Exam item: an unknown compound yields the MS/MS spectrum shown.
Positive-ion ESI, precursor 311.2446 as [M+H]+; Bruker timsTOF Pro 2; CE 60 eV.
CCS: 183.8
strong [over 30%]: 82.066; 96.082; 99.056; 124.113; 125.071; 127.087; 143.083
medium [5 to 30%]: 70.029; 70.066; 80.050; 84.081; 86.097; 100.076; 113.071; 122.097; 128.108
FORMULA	C16H30N4O2
SMILES	C=CCN1CCC(NC(=O)NCCN2CCCOCC2)CC1
